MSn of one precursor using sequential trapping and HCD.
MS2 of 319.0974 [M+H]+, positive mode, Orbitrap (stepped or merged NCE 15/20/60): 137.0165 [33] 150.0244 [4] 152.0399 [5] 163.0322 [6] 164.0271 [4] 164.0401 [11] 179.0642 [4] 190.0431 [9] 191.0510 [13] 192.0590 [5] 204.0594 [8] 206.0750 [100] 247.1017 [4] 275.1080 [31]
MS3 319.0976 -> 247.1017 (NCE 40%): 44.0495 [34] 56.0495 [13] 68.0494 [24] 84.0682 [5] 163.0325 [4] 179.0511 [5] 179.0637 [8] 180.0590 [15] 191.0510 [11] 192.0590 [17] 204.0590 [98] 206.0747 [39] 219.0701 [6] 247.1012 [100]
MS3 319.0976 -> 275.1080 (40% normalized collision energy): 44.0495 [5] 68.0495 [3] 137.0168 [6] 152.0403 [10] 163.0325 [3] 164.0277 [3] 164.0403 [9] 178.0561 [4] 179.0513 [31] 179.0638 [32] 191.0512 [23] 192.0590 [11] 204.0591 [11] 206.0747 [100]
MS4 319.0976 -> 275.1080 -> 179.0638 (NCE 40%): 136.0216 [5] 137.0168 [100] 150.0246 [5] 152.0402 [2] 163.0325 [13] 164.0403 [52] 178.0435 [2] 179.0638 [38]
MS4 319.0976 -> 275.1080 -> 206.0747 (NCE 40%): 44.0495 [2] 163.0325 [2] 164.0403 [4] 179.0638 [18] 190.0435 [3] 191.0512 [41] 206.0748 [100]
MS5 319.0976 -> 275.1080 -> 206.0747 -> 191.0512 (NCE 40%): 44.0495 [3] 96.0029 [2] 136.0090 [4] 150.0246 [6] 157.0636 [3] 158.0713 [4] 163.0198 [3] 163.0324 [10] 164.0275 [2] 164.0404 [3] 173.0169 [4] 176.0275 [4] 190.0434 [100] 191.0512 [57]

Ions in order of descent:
C13H15N6O2S+ -(CO2)-> C12H15N6S+ -(C2H3N3)-> C10H12N3S+ -(CH3)-> C9H9N3S+
Give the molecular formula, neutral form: C13H14N6O2S
Give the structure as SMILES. CCc1cc2c(NCCn3cc(C(=O)O)nn3)ncnc2s1
